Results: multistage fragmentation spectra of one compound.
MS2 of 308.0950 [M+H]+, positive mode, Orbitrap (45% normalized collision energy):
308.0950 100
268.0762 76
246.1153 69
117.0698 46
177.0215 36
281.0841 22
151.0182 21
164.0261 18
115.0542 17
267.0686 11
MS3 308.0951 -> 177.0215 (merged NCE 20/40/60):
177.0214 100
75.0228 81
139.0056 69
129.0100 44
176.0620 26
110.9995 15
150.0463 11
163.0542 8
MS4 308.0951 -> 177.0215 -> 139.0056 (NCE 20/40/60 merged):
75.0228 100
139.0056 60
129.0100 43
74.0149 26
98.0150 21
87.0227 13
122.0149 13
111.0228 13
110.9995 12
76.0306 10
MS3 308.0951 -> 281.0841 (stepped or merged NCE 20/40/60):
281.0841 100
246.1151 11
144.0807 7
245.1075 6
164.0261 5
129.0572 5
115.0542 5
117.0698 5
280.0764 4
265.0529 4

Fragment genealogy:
C18H15ClN3+ -(C9H9N)-> C9H6ClN2+ -(C3H2)-> C6H4ClN2+
C18H15ClN3+ -(CHN)-> C17H14ClN2+
formula	C18H14ClN3
smiles	Cc1ccc(-c2cc(CC#N)n(-c3ccc(Cl)cc3)n2)cc1
